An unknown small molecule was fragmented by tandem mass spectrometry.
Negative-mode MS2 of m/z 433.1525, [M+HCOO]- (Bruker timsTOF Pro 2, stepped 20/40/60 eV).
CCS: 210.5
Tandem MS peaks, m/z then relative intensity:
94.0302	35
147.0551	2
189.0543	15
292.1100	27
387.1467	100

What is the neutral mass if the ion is [M+HCOO]-? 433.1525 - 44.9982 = 388.1543 Da.
10 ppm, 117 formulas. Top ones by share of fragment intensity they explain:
C15H20N10OS +0.2 ppm, 100%
C16H26Cl2N6O -0.6 ppm, 100%
C19H21FN4O4 -1.0 ppm, 100%
C22H20N4O3 +1.9 ppm, 100%
Rather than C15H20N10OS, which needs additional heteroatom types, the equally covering C22H20N4O3 is selected (+1.9 ppm, RDBE 15).
Interpreting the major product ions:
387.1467 C22H19N4O3-, loss of formic acid from the adduct (CH2O2)
292.1100 C17H14N3O2-, loss of C6H7NO3
94.0302 C5H4NO-, loss of C18H17N3O4
Proposed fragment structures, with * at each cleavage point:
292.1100 *Cc1ccc(CNC(=O)c2cn(C)nc2-c2ccoc2)cc1
94.0302 *n1ccccc1=O
With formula C22H20N4O3, the structure that explains the spectrum is Cn1cc(C(=O)NCc2ccc(Cn3ccccc3=O)cc2)c(-c2ccoc2)n1.
